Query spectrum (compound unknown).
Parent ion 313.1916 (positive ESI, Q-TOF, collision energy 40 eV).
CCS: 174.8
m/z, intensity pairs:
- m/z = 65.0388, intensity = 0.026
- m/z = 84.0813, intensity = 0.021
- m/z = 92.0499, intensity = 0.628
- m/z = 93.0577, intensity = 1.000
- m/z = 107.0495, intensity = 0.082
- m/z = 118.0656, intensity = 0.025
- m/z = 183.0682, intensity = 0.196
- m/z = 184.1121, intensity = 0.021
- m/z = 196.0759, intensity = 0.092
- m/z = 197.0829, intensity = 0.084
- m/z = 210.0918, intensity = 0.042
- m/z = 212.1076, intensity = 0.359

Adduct [M+H]+ -> M = 313.1916 - 1.0073 = 312.1843 Da
10 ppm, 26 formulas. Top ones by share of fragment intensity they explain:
C19H24N2O2 +1.7 ppm, 100%
C16H25FN2O3 -1.9 ppm, 69%
C14H25ClN6 +4.5 ppm, 96%
C12H21FN8O +6.7 ppm, 97%
The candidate C19H24N2O2 wins on explained fragment intensity; error +1.7 ppm, RDBE 9.
Sub-formulas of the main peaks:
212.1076 C14H14NO+, loss of C5H11NO
196.0759 C13H10NO+, loss of C6H15NO
183.0682 C12H9NO+, loss of C7H16NO
93.0577 C6H7N+, loss of C13H18NO2
92.0499 C6H6N+, loss of C13H19NO2
Substructure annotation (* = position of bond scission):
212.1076 *C(C)c1cccc(OCc2ccccn2)c1
196.0759 *C(*)c1cccc(OCc2ccccn2)c1
183.0682 *c1cccc(OCc2ccccn2)c1
93.0577 *Cc1ccccn1
Formula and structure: C19H24N2O2; CC(NCC1(O)CCC1)c1cccc(OCc2ccccn2)c1
